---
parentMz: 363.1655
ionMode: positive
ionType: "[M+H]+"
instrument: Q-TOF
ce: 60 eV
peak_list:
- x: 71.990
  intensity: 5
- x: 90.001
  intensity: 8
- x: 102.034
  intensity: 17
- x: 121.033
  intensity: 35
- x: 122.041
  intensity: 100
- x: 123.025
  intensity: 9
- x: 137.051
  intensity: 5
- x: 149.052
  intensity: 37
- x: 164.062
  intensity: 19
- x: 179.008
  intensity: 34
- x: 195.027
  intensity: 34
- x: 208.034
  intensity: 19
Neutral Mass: 362.1577
Precursor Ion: C18H24FN4OS+
Formula: C18H23FN4OS
Rdbe: 9
Smiles: CC(C)NC(=O)CSc1nnc(-c2ccccc2F)n1C1CCCC1
